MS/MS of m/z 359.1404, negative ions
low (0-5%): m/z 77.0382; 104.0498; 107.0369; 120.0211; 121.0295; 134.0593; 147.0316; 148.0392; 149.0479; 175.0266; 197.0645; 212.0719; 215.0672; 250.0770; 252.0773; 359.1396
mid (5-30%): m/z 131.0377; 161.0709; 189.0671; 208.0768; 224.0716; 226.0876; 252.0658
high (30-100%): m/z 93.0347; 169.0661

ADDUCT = [M-H]-
CANDIDATE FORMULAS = C22H20N2O3 (+0.8 ppm), C9H23Cl2FN10 (+2.4 ppm), C11H23ClF2N6O3 (-3.2 ppm), C21H25ClO3 (-4.3 ppm), C19H24N2O3S (-8.6 ppm); 86 CHNOPSFCl formulas within 10 ppm
FORMULA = C22H20N2O3
SMILES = O=C(CNC(=O)c1ccc(Oc2ccccc2)cc1)NCc1ccccc1
NAME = N-benzyl-2-[(4-phenoxyphenyl)formamido]acetamide
INSTRUMENT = Bruker timsTOF Pro 2
COLLISION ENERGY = 40 eV
CCS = 197.1
